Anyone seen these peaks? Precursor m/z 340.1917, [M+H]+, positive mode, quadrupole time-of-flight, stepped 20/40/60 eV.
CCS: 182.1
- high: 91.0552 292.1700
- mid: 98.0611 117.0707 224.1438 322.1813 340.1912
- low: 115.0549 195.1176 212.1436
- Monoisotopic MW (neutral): 339.1834
- Composition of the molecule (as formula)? C21H25NO3
- Functional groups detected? amide, alcohol, benzene ring
- Propose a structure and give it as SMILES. O=C(NCC(Cc1ccccc1)c1ccccc1)C1(O)CCOCC1
